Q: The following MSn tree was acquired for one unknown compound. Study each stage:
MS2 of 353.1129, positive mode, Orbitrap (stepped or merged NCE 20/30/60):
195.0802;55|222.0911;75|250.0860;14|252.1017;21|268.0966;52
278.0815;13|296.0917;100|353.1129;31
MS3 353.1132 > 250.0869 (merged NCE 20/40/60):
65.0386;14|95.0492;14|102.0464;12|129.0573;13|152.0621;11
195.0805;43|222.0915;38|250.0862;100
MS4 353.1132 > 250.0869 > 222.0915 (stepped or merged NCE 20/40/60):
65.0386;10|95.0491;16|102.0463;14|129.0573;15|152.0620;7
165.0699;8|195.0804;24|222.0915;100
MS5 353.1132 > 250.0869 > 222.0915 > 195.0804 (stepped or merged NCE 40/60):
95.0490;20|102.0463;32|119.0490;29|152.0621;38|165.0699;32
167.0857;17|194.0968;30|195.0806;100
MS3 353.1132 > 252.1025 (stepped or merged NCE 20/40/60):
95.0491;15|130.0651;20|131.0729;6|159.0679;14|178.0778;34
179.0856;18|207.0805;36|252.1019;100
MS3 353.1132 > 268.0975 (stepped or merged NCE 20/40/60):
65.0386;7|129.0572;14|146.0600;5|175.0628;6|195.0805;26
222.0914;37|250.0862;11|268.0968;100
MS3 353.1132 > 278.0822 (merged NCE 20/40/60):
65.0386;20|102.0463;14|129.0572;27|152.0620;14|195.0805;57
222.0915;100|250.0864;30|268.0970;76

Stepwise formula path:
C19H17N2O5+ -(C3H5NO3)-> C16H12NO2+ -(CO)-> C15H12NO+ -(CHN)-> C14H11O+
C19H17N2O5+ -(C3H3NO3)-> C16H14NO2+
C19H17N2O5+ -(C2H5NO2)-> C17H12NO3+
Question: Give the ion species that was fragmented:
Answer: [M+H]+
Question: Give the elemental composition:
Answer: C19H16N2O5
Question: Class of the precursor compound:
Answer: Carboxylic acids and derivatives / Amino acids, peptides, and analogues
Question: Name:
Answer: Roxadustat
Question: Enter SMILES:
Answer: c1cc(Oc2ccccc2)cc2c(C)nc(C(=O)NCC(=O)O)c(O)c12
